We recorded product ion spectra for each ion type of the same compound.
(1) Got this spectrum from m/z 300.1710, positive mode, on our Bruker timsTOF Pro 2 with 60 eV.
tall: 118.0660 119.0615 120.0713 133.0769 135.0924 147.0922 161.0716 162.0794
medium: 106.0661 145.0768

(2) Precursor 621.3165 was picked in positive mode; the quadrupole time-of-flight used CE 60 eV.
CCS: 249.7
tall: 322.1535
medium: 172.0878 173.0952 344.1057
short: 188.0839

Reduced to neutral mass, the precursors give 299.1637 from 300.1710 as [M+H]+, 299.1636 from 621.3165 as [2M+Na]+.
Question: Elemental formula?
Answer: C17H21N3O2
Question: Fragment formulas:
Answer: from the [2M+Na]+ precursor, 322.1535 C17H21N3NaO2+
Question: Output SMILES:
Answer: CN(C)c1ccccc1N(C)C(=O)c1coc(CC2CC2)n1
